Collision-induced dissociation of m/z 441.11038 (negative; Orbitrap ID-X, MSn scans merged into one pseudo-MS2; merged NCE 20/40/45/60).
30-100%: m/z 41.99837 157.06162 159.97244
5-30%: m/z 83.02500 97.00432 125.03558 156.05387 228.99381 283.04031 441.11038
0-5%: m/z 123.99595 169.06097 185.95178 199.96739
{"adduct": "[M-H]-", "formula": "C19H24Cl2N4O4", "fragments": "228.99381 C9H7Cl2N2O-; 159.97244 C6H4Cl2N-; 157.06162 C6H9N2O3-; 125.03558 C5H5N2O2-; 97.00432 C3HN2O2-; 83.02500 C3H3N2O-; 41.99837 CNO-", "rdbe": "9", "groups": "amide, imide, methoxy, tertiary amine, urea, benzene ring, piperidine", "smiles": "COCCN1C(=O)CN(C2CCN(CC(=O)Nc3ccc(Cl)c(Cl)c3)CC2)C1=O"}
